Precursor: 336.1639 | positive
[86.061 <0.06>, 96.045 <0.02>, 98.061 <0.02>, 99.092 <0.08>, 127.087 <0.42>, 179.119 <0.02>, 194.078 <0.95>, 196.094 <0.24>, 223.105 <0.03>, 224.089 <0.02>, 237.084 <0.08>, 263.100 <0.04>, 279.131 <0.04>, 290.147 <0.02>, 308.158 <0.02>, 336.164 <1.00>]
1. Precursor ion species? [M+H]+
2. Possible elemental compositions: C16H19F2N5O (+2.6 ppm), C18H25NO3S (+3.3 ppm), C11H19F6N5 (+6.4 ppm); 34 CHNOPSFCl formulas within 10 ppm
3. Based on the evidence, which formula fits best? C16H19F2N5O
4. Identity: N-{[1-(3,4-difluorophenyl)pyrrolidin-3-yl]methyl}-1-ethyl-1H-1,2,3-triazole-4-carboxamide
5. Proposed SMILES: CCn1cc(C(=O)NCC2CCN(c3ccc(F)c(F)c3)C2)nn1
6. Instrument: Bruker timsTOF Pro 2
7. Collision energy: 20 eV
8. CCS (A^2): 178.8
